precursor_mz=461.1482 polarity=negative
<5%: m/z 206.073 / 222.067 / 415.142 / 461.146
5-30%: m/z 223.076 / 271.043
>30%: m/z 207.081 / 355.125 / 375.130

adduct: [M+HCOO]-
candidate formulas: C18H23F3N4O2S (+1.5 ppm), C14H26ClFN4O7 (+6.2 ppm), C18H29ClN4OS2 (+6.9 ppm); 171 CHNOPSFCl formulas within 10 ppm
formula: C18H23F3N4O2S
groups: aniline nitrogen; sulfonamide; benzene ring; piperidine; imidazole; trifluoromethyl
smiles: Cc1ccc(S(=O)(=O)N2CCCCC2)cc1NCc1nccn1CC(F)(F)F
instrument: Bruker timsTOF Pro 2
collision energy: stepped 20/40/60 eV
ccs: 195.2
